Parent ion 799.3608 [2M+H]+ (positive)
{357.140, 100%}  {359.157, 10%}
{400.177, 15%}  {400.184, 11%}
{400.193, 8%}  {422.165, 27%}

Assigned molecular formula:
C22H23F2N3O2
Candidate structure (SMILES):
Fc1ccc(N2CCCN(C(=O)C3CN(C)C(=O)c4ccccc43)CC2)cc1F
What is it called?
4-[4-(3,4-difluorophenyl)-1,4-diazepane-1-carbonyl]-2-methyl-1,2,3,4-tetrahydroisoquinolin-1-one
Instrument:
Bruker timsTOF Pro 2
CE:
40 eV
CCS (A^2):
252.0
